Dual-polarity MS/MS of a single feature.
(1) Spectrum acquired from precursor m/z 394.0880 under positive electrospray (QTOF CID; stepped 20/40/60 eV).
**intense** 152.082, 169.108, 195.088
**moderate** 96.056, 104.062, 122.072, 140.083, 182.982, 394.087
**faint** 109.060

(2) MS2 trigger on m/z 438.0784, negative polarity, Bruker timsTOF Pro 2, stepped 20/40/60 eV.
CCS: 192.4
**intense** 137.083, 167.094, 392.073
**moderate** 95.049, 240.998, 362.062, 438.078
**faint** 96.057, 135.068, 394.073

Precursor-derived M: 393.0807 from 394.0880 as [M+H]+, 393.0802 from 438.0784 as [M+HCOO]-.
Predicted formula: C16H20BrN5O2. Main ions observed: from the [M+H]+ precursor, 195.088 C8H11N4O2+, 182.982 C8H8Br+, 169.108 C7H13N4O+, 152.082 C7H10N3O+, 140.083 C6H10N3O+. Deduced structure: Cc1cc(CNC(=O)NCc2nnc3n2CCOCC3)ccc1Br.
